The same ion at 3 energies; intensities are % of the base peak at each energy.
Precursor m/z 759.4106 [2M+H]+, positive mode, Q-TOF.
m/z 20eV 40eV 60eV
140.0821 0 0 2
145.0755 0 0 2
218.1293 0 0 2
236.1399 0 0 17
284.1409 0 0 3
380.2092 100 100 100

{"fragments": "380.2092 C21H26N5O2+, 236.1399 C12H18N3O2+", "formula": "C21H25N5O2", "smiles": "c1(-c2nccn2CC2CC(O)C(NC(=O)Cc3cncn3C)C2)ccccc1"}
